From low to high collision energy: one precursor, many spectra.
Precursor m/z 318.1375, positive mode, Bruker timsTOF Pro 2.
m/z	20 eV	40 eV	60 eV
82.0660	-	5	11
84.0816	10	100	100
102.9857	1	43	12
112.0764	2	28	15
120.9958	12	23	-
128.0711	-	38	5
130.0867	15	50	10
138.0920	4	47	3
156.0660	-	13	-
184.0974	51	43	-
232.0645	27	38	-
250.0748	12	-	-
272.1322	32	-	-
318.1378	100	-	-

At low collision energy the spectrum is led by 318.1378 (C14H24NO5S+); at high energy, 84.0816 (C5H10N+) takes over.
Question: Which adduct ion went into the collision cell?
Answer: [M+H]+
Question: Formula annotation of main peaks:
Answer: 272.1322 C13H22NO3S+; 250.0748 C9H16NO5S+; 232.0645 C9H14NO4S+; 184.0974 C9H14NO3+; 156.0660 C7H10NO3+; 138.0920 C8H12NO+; 130.0867 C6H12NO2+; 128.0711 C6H10NO2+
Question: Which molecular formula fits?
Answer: C14H23NO5S
Question: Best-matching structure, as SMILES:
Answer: CC1(C(=O)O)CCN(C(=O)CCS(=O)(=O)C2CCCC2)C1
